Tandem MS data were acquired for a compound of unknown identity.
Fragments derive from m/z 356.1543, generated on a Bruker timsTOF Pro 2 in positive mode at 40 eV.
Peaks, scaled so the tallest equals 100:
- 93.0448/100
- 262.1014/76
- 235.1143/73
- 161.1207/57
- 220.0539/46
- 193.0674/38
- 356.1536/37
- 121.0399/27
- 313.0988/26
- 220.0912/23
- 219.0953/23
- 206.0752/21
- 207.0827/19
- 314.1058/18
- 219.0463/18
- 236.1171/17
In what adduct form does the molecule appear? [M+H]+
Which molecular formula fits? C18H21N5OS
Give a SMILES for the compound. CCCn1c(C)cc(-c2csc(NC(=O)c3cnc(C)cn3)n2)c1C
